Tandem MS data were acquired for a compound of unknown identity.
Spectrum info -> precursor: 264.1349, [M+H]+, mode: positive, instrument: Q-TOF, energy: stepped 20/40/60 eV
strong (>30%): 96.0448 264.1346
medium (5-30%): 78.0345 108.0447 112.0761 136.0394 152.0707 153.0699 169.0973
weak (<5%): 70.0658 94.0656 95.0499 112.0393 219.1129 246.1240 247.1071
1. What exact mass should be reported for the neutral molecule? 263.1270
2. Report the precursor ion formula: C13H18N3O3+
3. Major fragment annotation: 169.0973 C8H13N2O2+; 112.0761 C6H10NO+; 96.0448 C5H6NO+
4. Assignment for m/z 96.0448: C5H6NO+
5. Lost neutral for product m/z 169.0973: C5H5NO
6. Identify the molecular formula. C13H17N3O3
7. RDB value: 7
8. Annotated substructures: amide, lactam, pyridine
9. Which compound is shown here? N-(2-methyl-6-oxopiperidin-3-yl)-2-(pyridin-3-yloxy)acetamide
10. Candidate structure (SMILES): CC1NC(=O)CCC1NC(=O)COc1cccnc1
